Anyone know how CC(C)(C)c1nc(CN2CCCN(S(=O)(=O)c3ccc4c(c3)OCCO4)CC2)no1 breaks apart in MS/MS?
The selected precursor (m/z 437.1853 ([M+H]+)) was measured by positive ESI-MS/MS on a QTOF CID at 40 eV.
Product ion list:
311.106: 100
268.064: 19
256.064: 14
199.007: 29
135.045: 13
127.087: 11
112.100: 40
111.093: 19
